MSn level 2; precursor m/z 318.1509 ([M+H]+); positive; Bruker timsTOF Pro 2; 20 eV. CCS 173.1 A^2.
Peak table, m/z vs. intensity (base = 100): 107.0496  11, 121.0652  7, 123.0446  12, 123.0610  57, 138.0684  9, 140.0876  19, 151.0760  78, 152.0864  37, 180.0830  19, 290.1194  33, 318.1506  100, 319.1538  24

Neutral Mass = 317.1427
Precursor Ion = C18H21FNO3+
Fragments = 290.1194 C16H17FNO3+, 152.0864 C9H11FN+, 123.0610 C8H8F+
Formula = C18H20FNO3
Rdbe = 9
Name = 2-(2-ethoxyphenoxy)-N-[2-(4-fluorophenyl)ethyl]acetamide
Smiles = CCOc1ccccc1OCC(=O)NCCc1ccc(F)cc1
